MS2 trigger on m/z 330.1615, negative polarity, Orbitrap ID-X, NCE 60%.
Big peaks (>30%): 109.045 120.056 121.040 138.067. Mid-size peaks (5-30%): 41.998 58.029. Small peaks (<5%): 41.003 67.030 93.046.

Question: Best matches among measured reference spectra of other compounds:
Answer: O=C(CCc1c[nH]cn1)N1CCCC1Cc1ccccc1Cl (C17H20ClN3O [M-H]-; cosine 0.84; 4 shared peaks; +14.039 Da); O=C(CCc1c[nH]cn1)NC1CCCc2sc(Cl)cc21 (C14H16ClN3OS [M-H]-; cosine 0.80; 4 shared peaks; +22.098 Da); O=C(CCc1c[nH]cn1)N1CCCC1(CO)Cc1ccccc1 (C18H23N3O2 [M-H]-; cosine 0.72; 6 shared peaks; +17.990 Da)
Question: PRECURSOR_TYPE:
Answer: [M-H]-
Question: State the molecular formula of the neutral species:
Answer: C18H22FN3O2
Question: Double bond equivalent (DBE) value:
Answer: 9
Question: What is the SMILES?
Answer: O=C(CCc1cnc[nH]1)N1CCC(O)(Cc2ccccc2F)CC1
Question: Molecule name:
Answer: 1-{4-[(2-fluorophenyl)methyl]-4-hydroxypiperidin-1-yl}-3-(1H-imidazol-4-yl)propan-1-one
